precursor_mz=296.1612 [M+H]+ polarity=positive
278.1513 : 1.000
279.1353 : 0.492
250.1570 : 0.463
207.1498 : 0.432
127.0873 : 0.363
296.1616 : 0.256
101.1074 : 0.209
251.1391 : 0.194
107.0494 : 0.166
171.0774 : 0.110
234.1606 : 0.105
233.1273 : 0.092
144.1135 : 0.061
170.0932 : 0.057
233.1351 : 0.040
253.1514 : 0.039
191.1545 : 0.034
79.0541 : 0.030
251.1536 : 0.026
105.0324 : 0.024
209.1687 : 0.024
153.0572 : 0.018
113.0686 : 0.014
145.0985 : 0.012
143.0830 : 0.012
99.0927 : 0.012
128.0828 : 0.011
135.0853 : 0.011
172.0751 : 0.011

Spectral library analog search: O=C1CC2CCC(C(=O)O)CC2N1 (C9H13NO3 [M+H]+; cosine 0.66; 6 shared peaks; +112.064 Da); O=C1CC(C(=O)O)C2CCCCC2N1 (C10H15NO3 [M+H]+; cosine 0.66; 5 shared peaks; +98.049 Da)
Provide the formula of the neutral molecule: C14H21N3O4
Predicted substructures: carboxylic acid, amide, urea
Structure, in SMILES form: NC(=O)N1CCCN(C(=O)C2(C(=O)O)CC=CCC2)CC1
Instrument: Bruker timsTOF Pro 2
CE: 20 eV
Collision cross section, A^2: 160.3
